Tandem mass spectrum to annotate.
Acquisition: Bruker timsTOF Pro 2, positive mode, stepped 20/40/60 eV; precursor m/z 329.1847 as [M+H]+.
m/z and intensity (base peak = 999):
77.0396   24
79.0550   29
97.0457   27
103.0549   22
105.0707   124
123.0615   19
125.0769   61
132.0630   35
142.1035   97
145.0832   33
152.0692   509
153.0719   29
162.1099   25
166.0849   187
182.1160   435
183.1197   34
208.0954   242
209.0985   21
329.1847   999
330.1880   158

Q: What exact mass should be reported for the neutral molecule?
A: 328.1762
Q: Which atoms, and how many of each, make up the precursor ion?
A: C17H24F3N2O+
Q: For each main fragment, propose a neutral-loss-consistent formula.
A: 208.0954 C9H13F3NO+; 182.1160 C8H15F3N+; 166.0849 C7H11F3N+; 152.0692 C6H9F3N+; 142.1035 C8H13FN+
Q: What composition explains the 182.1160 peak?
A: C8H15F3N+
Q: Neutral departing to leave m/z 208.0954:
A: C8H11N
Q: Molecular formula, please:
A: C17H23F3N2O
Q: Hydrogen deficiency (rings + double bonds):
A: 6
Q: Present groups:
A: urea; benzene ring; piperidine; trifluoromethyl
Q: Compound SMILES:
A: CC1(C)CN(C(=O)NCCc2ccccc2)CCC1C(F)(F)F
Q: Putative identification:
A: 3,3-dimethyl-N-(2-phenylethyl)-4-(trifluoromethyl)piperidine-1-carboxamide
